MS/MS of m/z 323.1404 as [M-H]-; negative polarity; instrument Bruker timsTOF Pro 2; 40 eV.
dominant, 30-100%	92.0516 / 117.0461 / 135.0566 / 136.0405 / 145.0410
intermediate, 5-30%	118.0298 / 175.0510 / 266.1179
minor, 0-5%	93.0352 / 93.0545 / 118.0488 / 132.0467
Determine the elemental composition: C19H20N2O3. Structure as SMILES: NC(=O)COc1ccccc1C(=O)NC1CCc2ccccc2C1. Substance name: 2-(carbamoylmethoxy)-N-(1,2,3,4-tetrahydronaphthalen-2-yl)benzamide.
